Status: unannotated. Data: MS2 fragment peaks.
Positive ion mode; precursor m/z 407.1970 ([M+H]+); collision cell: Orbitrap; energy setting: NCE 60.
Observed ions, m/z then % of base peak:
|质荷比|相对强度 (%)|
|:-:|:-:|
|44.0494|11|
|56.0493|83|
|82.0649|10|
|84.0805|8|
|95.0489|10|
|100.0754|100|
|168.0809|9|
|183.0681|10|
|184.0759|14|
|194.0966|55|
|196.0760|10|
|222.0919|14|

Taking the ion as [M+H]+, the neutral mass is 407.1970 - 1.0073 = 406.1897 Da.
Formula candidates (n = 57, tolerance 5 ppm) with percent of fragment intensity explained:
C17H26N8O2S -0.5 ppm, 100%
C24H26N2O4 +1.1 ppm, 100%
C22H28F2N2OS +1.7 ppm, 100%
C18H27N6O3P +3.7 ppm, 100%
Parsimony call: C24H26N2O4 (+1.1 ppm, RDBE 13) beats C17H26N8O2S, which covers the fragments equally but needs more heteroatom kinds.
The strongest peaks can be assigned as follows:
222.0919 C15H12NO+, loss of C9H15NO3
194.0966 C14H12N+, loss of C10H15NO4
184.0759 C12H10NO+, loss of C12H17NO3
183.0681 C12H9NO+, loss of C12H18NO3
100.0754 C5H10NO+, loss of C19H17NO3
56.0493 C3H6N+, loss of C21H21NO4
44.0494 C2H6N+, loss of C22H21NO4
Substructures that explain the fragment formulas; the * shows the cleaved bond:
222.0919 *CC(*)COc1cccc2[nH]c3ccccc3c12
184.0759 *Oc1cccc2[nH]c3ccccc3c12
183.0681 *Oc1cccc2[nH]c3ccccc3c12
100.0754 *CCNCC(O)C*
Likely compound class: Organoheterocyclic compounds > Indoles and derivatives > Carbazoles
Which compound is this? carvedilol, C24H26N2O4, SMILES COc1ccccc1OCCNCC(O)COc1cccc2[nH]c3ccccc3c12.
